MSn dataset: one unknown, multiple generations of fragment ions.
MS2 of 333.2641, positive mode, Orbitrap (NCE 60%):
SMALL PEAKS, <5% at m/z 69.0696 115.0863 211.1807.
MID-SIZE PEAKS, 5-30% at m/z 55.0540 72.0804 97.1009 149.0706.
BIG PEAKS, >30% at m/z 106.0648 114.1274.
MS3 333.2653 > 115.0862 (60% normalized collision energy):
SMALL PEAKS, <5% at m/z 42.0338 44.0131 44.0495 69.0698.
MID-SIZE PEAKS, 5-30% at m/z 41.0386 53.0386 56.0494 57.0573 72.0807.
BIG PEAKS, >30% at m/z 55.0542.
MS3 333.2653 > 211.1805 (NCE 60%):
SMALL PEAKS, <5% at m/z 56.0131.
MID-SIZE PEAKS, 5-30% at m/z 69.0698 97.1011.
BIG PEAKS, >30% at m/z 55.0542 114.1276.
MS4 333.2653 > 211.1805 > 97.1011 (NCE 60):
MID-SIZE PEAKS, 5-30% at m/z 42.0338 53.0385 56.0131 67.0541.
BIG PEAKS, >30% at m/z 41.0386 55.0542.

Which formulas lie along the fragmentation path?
C19H33N4O+ -(C14H22N2)-> C5H11N2O+
C19H33N4O+ -(C7H10N2)-> C12H23N2O+ -(C5H10N2O)-> C7H13+
Q: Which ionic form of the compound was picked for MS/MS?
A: [M+H]+
Q: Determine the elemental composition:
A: C19H32N4O
Q: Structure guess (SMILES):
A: CC1CC(C)CN(C(C)(C)CNC(=O)NCCc2ccccn2)C1
